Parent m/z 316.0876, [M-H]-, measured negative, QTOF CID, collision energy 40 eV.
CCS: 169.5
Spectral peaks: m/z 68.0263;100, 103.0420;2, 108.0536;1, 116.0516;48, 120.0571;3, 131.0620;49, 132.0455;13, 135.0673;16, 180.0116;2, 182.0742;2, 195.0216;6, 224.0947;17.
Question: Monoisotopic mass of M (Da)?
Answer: 317.0946
Question: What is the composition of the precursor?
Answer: C14H14N5O2S-
Question: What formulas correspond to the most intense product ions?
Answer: 135.0673 C6H7N4-, 116.0516 C8H6N-, 68.0263 C2H2N3-
Question: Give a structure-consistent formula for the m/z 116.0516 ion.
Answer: C8H6N-
Question: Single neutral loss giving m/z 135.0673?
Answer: C8H7NO2S
Question: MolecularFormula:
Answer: C14H15N5O2S
Question: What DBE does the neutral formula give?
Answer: 10
Question: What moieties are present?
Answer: nitrile, sulfonamide, benzene ring
Question: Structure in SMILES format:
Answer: c1(C#N)c(C)cccc1S(=O)(=O)NC1CCCn2ncnc21
Question: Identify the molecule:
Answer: 2-cyano-3-methyl-N-{5H,6H,7H,8H-[1,2,4]triazolo[1,5-a]pyridin-8-yl}benzene-1-sulfonamide
